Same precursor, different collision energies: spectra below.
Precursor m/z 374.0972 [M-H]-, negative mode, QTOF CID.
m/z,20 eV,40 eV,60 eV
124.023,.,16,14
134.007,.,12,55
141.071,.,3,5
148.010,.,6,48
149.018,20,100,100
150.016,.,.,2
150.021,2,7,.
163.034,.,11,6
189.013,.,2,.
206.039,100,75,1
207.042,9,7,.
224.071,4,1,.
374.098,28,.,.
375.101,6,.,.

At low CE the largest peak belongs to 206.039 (C9H8N3OS-); by high CE, 149.018 (C7H5N2S-) is largest.
1. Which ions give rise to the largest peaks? 206.039 C9H8N3OS-, 163.034 C8H7N2S-, 149.018 C7H5N2S-, 148.010 C7H4N2S-, 134.007 C7H4NS-
2. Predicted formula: C21H17N3O2S
3. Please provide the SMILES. O=C(Cc1cccc2ccccc12)NCC(=O)Nc1nc2ccccc2s1
